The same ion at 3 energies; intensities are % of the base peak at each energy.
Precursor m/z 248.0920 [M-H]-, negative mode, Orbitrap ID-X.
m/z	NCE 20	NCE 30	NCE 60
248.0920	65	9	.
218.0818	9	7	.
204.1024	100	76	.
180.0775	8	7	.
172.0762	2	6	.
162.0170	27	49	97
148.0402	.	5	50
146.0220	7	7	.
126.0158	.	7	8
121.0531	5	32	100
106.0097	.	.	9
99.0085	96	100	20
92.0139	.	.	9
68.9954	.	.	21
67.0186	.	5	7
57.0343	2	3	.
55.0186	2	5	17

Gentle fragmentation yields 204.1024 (C12H14NO2-) as the main ion, while stronger fragmentation makes 121.0531 (C7H7NO-) the main ion.
formula: C13H15NO4
smiles: c1(C)ccc(OC)c(N2CC(C(=O)O)CC2=O)c1
